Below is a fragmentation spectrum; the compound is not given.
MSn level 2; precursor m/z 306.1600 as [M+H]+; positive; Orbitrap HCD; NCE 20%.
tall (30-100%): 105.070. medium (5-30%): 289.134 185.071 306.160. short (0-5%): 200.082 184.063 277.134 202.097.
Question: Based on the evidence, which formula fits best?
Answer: C19H19N3O
Question: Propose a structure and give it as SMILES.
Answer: Cc1ccc(CNCc2cccc(Oc3ncccn3)c2)cc1
